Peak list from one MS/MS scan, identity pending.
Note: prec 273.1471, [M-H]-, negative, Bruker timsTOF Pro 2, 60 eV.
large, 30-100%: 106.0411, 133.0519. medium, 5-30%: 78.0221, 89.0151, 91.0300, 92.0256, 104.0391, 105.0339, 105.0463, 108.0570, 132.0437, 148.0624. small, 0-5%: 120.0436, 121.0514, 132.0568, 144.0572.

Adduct [M-H]- -> M = 273.1471 + 1.0073 = 274.1544 Da
Even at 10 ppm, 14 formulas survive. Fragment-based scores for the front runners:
C13H18N6O +0.6 ppm, 100%
C10H19FN6O2 -3.6 ppm, 39%
C11H23N4O2P -5.4 ppm, 39%
C12H22N2O5 +5.5 ppm, 79%
best_formula=C13H18N6O ppm_error=+0.6 rdbe=8
How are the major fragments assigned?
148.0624 C6H6N5-, loss of C7H11NO
133.0519 C6H5N4-, loss of C7H12N2O
121.0514 C5H5N4-, loss of C8H12N2O
105.0463 C6H5N2-, loss of C7H12N4O
91.0300 C5H3N2-, loss of C8H14N4O
Hence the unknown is CCC(=O)N1CCC(Nc2ccc3nnc(C)n3n2)C1, corresponding to C13H18N6O.
